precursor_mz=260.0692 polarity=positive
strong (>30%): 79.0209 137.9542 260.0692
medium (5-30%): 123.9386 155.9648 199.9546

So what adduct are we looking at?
[M+Na]+
What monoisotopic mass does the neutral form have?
237.0801
What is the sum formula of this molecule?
C12H12FNO3
Precursor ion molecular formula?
C12H12FNNaO3+
MS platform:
Orbitrap ID-X
CE:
merged NCE 20/30/60
